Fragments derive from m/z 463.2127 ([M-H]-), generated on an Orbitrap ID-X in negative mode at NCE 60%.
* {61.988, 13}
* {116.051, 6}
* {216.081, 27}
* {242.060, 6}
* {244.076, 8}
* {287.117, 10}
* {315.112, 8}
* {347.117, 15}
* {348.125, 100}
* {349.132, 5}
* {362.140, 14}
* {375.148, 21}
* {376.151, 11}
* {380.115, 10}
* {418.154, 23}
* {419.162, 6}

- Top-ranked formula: C29H28N4O2
- Formula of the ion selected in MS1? C29H27N4O2-
- Assign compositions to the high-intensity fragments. 418.154 C27H20N3O2-; 375.148 C26H19N2O-; 362.140 C25H18N2O-; 348.125 C24H16N2O-; 347.117 C24H15N2O-
- Which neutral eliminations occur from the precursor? C2H7N (dimethylamine or ethylamine) to 418.154
- Functional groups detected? amide, tertiary amine, benzene ring, indole, alkyne
- Structure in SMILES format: CCNC(=O)C#Cc1ccc2c(C(=Nc3ccc(CN(C)C)cc3)c3ccccc3)c(O)[nH]c2c1
